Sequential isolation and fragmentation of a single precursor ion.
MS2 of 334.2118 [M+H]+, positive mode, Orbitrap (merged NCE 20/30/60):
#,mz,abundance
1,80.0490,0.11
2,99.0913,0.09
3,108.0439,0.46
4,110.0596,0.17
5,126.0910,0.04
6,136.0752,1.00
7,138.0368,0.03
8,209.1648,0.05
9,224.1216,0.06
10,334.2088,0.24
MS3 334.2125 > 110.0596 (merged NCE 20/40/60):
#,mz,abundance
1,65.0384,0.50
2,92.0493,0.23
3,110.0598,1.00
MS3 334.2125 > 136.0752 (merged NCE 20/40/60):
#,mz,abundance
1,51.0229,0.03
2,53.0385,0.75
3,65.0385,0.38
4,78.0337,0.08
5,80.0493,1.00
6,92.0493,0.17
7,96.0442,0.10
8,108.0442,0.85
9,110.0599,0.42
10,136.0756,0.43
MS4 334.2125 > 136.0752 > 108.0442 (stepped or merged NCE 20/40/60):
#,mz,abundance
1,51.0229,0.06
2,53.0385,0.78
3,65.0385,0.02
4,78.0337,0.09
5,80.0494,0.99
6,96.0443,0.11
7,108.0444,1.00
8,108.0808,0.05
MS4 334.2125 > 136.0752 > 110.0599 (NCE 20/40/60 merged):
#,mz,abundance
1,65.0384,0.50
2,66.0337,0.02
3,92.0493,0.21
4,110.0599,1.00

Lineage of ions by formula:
C18H28N3O3+ -(C12H20N2O2)-> C6H8NO+
C18H28N3O3+ -(C10H18N2O2)-> C8H10NO+ -(C2H4)-> C6H6NO+
C18H28N3O3+ -(C10H18N2O2)-> C8H10NO+ -(C2H2)-> C6H8NO+
formula	C18H27N3O3
smiles	CCOc1ncccc1CN(C)C(=O)CC1CCN(C(C)=O)CC1
name	2-(1-ACETYLPIPERIDIN-4-YL)-N-[(2-ETHOXYPYRIDIN-3-YL)METHYL]-N-METHYLACETAMIDE
